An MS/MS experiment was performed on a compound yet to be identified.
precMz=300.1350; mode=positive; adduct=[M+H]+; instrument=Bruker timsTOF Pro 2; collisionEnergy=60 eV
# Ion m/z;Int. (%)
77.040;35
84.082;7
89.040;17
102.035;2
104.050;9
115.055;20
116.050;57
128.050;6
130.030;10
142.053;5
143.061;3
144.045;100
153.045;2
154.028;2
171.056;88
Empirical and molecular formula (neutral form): C16H17N3O3
Annotated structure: O=C(O)C1CCCN(C(=O)c2c[nH]nc2-c2ccccc2)C1
